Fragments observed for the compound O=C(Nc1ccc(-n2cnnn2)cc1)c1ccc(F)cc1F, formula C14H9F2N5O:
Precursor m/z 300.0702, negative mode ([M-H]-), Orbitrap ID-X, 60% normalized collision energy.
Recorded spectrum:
- dominant [> 30 %]: 93.0145 [C6H2F-]	113.0209 [C6H3F2-]	158.0362
- intermediate [5–30 %]: 130.0412 [C7H4N3-]	131.0490	223.0556	251.0507	252.0585
- minor [≤ 5 %]: 41.9983 [CNO-]	73.0082 [C6H-]	131.0252	225.0474
